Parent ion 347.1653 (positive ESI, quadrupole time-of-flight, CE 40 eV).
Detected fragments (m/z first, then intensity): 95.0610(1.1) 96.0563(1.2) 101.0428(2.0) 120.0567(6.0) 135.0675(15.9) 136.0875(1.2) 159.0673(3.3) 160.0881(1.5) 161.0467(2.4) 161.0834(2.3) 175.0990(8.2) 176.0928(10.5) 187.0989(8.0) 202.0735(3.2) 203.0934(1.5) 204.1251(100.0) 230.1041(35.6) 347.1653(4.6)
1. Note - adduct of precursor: [M+H]+
2. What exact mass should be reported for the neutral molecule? 346.1576
3. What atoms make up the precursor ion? C16H23N6OS+
4. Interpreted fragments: 230.1041 C11H12N5O+, 204.1251 C10H14N5+, 135.0675 C6H7N4+
5. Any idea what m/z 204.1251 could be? C10H14N5+
6. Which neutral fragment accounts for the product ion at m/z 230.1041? C5H11NS
7. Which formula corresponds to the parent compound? C16H22N6OS
8. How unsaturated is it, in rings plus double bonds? 9
9. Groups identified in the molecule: urea, thioether, pyrrolidine, imidazole
10. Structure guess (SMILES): CC1CC(NC(=O)N2CCC(Nc3ccc4nccn4n3)C2)CS1
11. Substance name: 3-({imidazo[1,2-b]pyridazin-6-yl}amino)-N-(5-methylthiolan-3-yl)pyrrolidine-1-carboxamide
